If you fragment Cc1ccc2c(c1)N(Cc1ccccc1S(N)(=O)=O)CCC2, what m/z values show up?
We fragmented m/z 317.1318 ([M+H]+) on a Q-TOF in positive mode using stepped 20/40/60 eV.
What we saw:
Peak MZ intensity assignment
1 147.105 100 C10H13N+
2 146.097 66 C10H12N+
3 317.133 42 C17H21N2O2S+
4 132.081 28 C9H10N+
5 131.073 9 C9H9N+
6 300.107 9 C17H18NO2S+
7 208.113 7 C15H14N+
8 117.059 5 C8H7N+
9 130.066 4 C9H8N+
10 221.121 4 C16H15N+
11 236.144 3 C17H18N+
12 162.092 3
